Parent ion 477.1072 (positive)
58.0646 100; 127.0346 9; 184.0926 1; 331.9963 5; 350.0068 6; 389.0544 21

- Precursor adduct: [M+H]+
- exact_mass_neutral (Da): 476.1000
- Possible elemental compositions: C18H22F2N4O5S2 (-0.1 ppm), C22H22F5O2PS (+0.2 ppm), C14H19ClFN10O4P (-0.4 ppm), C10H24ClF3N8O4S2 (-0.7 ppm), C16H22F2O14 (+4.5 ppm); 230 CHNOPSFCl formulas within 5 ppm
- Best-fit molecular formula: C18H22F2N4O5S2
- Detected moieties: alcohol, sulfonamide, thioether, benzene ring, pyrimidine, aryl fluoride
- SMILES: CC(Oc1cc(NS(=O)(=O)N2CCC2)nc(SCc2cccc(F)c2F)n1)C(O)CO
- MS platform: Orbitrap ID-X
- Collision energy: NCE 30
